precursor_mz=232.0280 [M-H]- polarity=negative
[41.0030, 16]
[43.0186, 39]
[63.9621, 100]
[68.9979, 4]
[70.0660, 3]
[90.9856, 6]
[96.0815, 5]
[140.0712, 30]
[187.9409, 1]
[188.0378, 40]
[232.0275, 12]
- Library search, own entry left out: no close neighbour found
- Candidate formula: C8H11NO5S
- Neutral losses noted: CO2 (carbon dioxide) to 188.0378
- Which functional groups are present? carboxylic acid; lactam; sulfone
- Proposed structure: C1(=O)CC2N1C(C(=O)O)C(C)(C)S2(=O)=O
- Name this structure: Sulbactam
- Instrument: Orbitrap ID-X, MSn scans merged into one pseudo-MS2
- Energy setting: stepped or merged NCE 15/20/40/60
